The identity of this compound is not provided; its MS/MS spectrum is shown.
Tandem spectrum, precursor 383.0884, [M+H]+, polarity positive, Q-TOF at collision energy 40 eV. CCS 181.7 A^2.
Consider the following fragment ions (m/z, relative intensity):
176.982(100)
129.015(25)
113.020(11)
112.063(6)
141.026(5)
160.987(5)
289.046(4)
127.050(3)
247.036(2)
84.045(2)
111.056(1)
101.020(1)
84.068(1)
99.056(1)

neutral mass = 382.0799
fragments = 176.982 C6H3F2O2S+, 113.020 C6H3F2+, 112.063 C5H8N2O+
formula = C17H16F2N2O4S
rdbe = 10
groups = sulfonamide, carbamate, benzene ring, piperazine, aryl fluoride
smiles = O=C(Oc1ccccc1)N1CCN(S(=O)(=O)c2ccc(F)cc2F)CC1
